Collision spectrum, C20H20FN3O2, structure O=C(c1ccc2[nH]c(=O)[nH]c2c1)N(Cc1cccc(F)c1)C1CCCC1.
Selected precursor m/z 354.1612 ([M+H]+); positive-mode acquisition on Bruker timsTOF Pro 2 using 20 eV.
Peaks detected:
small: [243.0932]
medium: [109.0453 [C7H6F+] 135.0557 [C7H7N2O+]]
large: [161.0351 [C8H5N2O2+] 286.0993 [C15H13FN3O2+] 354.1617 [C20H21FN3O2+]]
